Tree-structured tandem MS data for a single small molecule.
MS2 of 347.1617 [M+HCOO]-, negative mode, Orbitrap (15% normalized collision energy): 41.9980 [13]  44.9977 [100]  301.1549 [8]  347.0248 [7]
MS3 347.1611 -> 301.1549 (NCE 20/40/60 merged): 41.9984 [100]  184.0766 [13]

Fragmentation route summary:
C18H23N2O5- -(CH2O2)-> C17H21N2O3-
Formula: C17H22N2O3
Smiles: C1(C)(O)CC(NC(=O)OC(C)(C)C)(c2ccc(C#N)cc2)C1
